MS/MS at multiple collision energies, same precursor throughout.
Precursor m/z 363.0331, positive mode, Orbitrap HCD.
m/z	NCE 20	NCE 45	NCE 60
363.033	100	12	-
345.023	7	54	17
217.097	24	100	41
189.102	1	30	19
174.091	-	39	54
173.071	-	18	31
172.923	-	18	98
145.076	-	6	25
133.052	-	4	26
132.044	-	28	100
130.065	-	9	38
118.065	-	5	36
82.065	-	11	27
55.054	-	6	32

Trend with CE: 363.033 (C16H16BrN2O3+) dominant early, 132.044 (C8H6NO+) dominant late.
Q: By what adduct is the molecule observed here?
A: [M+H]+
Q: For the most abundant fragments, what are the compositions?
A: 345.023 C16H14BrN2O2+; 217.097 C12H13N2O2+; 189.102 C11H13N2O+; 174.091 C11H12NO+; 173.071 C10H9N2O+; 172.923 C5H2BrO2+; 145.076 C9H9N2+; 133.052 C8H7NO+
Q: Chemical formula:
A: C16H15BrN2O3
Q: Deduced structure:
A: O=C(Nc1cccc(N2CCCCC2=O)c1)c1ccc(Br)o1
